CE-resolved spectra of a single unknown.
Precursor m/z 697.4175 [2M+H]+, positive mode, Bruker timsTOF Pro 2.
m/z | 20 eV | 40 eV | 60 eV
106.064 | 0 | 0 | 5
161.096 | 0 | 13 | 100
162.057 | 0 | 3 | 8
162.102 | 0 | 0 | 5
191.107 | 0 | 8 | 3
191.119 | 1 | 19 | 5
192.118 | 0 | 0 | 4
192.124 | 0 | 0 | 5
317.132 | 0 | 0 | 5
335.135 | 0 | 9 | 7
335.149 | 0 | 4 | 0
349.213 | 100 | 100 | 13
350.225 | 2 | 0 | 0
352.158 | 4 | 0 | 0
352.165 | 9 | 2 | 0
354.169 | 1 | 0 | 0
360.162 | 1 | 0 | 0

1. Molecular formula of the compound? C19H28N2O4
2. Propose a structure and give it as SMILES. CN(CC(=O)O)CC1CN(C(=O)c2ccccc2C(C)(C)C)CCO1
3. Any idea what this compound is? 2-({[4-(2-tert-butylbenzoyl)morpholin-2-yl]methyl}(methyl)amino)acetic acid
